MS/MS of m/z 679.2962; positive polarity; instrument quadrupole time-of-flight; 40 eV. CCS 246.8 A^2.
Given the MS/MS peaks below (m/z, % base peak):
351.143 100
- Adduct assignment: [2M+Na]+
- Best-fit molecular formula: C17H20N4O3
